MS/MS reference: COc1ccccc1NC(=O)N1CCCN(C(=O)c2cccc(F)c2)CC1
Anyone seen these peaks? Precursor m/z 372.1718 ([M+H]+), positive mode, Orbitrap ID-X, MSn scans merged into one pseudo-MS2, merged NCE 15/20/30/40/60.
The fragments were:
strong (>30%): 75.023 [C6H3+] 123.024 [C7H4FO+] 223.124 [C12H16FN2O+]
medium (5-30%): 113.040 123.035 150.055 [C8H8NO2+] 180.082 [C10H11FNO+] 249.103 [C13H14FN2O2+] 267.114 372.171 [C20H23FN3O3+]
weak (<5%): 74.015 95.029 [C6H4F+]
